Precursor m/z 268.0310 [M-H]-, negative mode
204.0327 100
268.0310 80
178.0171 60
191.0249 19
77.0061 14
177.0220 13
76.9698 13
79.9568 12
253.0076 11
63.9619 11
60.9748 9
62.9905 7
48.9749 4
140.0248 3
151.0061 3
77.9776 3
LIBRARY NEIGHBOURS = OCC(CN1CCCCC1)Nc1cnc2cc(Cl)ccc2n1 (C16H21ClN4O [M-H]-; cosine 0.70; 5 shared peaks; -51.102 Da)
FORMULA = C11H12ClN3OS
SMILES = C[S+]([O-])CCNc1ccc2cc(Cl)cnc2n1
INSTRUMENT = Orbitrap ID-X
COLLISION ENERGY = stepped or merged NCE 20/30/60
